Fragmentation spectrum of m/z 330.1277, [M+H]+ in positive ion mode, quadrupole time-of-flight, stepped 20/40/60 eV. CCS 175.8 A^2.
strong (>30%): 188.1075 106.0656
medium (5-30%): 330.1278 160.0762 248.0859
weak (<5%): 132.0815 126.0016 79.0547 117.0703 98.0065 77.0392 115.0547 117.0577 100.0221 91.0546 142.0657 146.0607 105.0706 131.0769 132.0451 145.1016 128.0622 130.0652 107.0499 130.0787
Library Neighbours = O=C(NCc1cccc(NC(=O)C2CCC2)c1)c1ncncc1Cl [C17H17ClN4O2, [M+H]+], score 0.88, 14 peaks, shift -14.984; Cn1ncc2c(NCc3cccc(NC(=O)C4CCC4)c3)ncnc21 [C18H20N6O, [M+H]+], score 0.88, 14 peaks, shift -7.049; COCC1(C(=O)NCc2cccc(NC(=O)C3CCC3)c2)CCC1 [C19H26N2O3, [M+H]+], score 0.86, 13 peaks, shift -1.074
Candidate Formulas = C17H19N3O2S (+1.9 ppm), C13H19N3O7 (-5.7 ppm), C10H20FN3O8 (-9.2 ppm), C14H21Cl2N5 (+9.2 ppm); 54 CHNOPSFCl formulas within 10 ppm
Formula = C17H19N3O2S
Fragments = 188.1075 C12H14NO+; 160.0762 C10H10NO+; 106.0656 C7H8N+
Diagnostic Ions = 91.0546 = benzyl/tropylium, 77.0392 = phenyl
Groups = amide; benzene ring; thiazole
Smiles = Cc1ncc(C(=O)NCc2cccc(NC(=O)C3CCC3)c2)s1
